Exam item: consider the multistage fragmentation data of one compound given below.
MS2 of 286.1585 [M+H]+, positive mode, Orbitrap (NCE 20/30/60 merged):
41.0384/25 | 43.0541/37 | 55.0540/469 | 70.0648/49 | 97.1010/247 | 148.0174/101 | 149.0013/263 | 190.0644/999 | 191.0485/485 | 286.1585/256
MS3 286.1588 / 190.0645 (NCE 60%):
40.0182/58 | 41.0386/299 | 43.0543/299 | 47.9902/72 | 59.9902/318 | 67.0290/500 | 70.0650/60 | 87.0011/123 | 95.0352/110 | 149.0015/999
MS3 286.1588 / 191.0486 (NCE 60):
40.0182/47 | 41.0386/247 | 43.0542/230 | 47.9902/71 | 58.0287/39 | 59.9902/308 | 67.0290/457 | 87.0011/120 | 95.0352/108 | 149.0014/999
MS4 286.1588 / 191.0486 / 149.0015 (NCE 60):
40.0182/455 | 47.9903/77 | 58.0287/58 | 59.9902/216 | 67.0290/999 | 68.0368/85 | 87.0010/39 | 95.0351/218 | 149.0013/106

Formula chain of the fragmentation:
C13H24N3O2S+, minus C7H12 gives C6H12N3O2S+
Question: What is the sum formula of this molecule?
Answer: C13H23N3O2S
Question: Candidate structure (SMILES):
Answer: CC(C)n1cnc(S(=O)(=O)NC2CCCC2(C)C)c1
